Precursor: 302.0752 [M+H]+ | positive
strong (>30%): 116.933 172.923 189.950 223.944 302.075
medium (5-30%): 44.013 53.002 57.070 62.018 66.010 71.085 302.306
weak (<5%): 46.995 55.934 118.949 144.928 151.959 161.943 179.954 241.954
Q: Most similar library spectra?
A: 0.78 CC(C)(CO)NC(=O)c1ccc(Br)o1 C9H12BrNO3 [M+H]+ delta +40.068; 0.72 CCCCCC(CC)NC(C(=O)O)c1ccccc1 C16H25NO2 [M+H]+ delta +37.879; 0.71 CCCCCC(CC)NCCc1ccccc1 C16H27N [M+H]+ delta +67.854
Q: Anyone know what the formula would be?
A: C13H20BrNO2
Q: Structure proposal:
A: CC(C)CCCC(C)NC(=O)c1ccc(Br)o1
Q: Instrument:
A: Orbitrap ID-X, MSn scans merged into one pseudo-MS2
Q: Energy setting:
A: NCE 20/30/40/60 merged
